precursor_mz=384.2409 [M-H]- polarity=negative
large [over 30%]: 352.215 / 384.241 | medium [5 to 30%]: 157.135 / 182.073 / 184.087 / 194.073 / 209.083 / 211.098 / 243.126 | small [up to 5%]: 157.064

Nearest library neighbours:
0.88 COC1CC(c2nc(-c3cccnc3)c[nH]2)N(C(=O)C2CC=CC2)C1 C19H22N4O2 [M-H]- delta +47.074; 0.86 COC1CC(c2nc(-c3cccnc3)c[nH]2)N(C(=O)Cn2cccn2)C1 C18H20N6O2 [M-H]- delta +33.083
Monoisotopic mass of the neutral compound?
385.2478
Candidate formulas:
C21H31N5O2 (+1.0 ppm), C20H35NO6 (+4.5 ppm), C17H37ClFN3O3 (-6.7 ppm), C13H32FN7O5 (+8.5 ppm); 30 CHNOPSFCl formulas within 10 ppm
Determine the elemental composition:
C21H31N5O2
Identify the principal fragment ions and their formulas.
352.215 C20H26N5O-, 182.073 C11H8N3-, 157.135 C8H17N2O-
Structural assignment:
CCC(C(=O)N1CC(OC)CC1c1nc(-c2cccnc2)c[nH]1)N(CC)CC
Instrument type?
Bruker timsTOF Pro 2
Energy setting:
stepped 20/40/60 eV
Collision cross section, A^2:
196.0
